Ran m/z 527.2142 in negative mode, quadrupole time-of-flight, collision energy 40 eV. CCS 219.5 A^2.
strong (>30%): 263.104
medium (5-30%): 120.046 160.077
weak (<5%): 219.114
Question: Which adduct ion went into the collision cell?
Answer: [2M-H]-
Question: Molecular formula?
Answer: C13H16N2O4
Question: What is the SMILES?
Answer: CC(C)(CC(N)=O)NC(=O)c1ccc(C(=O)O)cc1
